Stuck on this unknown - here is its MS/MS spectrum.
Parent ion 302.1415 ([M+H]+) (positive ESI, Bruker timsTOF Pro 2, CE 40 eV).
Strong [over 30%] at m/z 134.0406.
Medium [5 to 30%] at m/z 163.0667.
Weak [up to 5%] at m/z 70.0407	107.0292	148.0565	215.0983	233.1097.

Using [M+H]+, the arithmetic 302.1415 - 1.0073 gives 301.1342 Da for M.
Of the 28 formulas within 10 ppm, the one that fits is C15H16FN5O (+1.1 ppm, RDBE 10).
Product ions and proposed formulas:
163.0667 C9H8FN2+, loss of C6H9N3O
134.0406 C8H5FN+, loss of C7H12N4O
107.0292 C7H4F+, loss of C8H13N5O
70.0407 C2H4N3+, loss of C13H13FN2O
Parts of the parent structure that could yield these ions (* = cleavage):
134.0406 *Cc1cc(C#N)ccc1F
107.0292 *Cc1cc(*)ccc1F
70.0407 *n1ccnn1
The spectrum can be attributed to 4-fluoro-3-({3-hydroxy-3-[(1H-1,2,3-triazol-1-yl)methyl]pyrrolidin-1-yl}methyl)benzonitrile, C15H16FN5O, N#Cc1ccc(F)c(CN2CCC(O)(Cn3ccnn3)C2)c1.
